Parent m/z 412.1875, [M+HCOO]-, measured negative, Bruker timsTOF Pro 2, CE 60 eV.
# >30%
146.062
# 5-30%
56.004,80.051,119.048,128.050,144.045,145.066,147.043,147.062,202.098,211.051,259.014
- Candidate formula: C21H25N3O3
- Chemical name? 3-(2-methoxyphenyl)-N-[1-(pyridine-4-carbonyl)piperidin-4-yl]propanamide
- Enter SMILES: c1cccc(OC)c1CCC(=O)NC1CCN(C(=O)c2ccncc2)CC1
